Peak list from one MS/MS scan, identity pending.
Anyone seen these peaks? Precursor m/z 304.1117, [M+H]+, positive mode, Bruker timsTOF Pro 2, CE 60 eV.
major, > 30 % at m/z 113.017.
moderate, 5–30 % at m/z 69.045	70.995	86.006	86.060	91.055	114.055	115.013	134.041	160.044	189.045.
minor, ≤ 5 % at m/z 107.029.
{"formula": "C15H17N3O2S", "groups": "amide, benzene ring, thiazole", "name": "N-(4-benzyl-1,3-thiazol-2-yl)-2-(N-methylacetamido)acetamide", "smiles": "CC(=O)N(C)CC(=O)Nc1nc(Cc2ccccc2)cs1"}
